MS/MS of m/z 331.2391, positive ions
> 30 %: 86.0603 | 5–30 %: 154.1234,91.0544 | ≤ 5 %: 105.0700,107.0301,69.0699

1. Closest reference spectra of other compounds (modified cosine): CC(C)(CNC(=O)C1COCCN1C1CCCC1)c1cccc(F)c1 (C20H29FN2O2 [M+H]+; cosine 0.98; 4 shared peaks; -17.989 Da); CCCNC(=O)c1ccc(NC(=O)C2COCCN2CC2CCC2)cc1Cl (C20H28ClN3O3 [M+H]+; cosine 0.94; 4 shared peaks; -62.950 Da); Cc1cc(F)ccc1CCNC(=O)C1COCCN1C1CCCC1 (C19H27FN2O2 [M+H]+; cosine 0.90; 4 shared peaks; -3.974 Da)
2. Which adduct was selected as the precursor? [M+H]+
3. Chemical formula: C20H30N2O2
4. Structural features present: amide; tertiary amine; benzene ring; morpholine
5. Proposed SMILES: CC(C)(CNC(=O)C1COCCN1C1CCCC1)c1ccccc1
6. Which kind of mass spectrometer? Bruker timsTOF Pro 2
7. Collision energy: 60 eV
